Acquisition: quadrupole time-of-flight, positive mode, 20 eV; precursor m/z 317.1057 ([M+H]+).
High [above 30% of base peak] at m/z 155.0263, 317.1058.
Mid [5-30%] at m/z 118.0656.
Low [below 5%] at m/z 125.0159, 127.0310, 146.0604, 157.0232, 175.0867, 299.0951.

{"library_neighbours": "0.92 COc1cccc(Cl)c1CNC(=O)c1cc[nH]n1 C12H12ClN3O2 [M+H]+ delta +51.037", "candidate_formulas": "C9H19Cl2FN6O (+0.9 ppm), C17H17ClN2O2 (+1.8 ppm), C11H19ClF2N2O4 (-5.4 ppm), C12H19F3O4S (+8.9 ppm), C10H16N6O4S (+9.6 ppm); 60 CHNOPSFCl formulas within 10 ppm", "formula": "C17H17ClN2O2", "fragments": "299.0951 C17H16ClN2O+, 155.0263 C8H8ClO+, 146.0604 C9H8NO+, 118.0656 C8H8N+", "smiles": "COc1c(Cl)cccc1CNC(=O)C1CCc2cccnc21"}
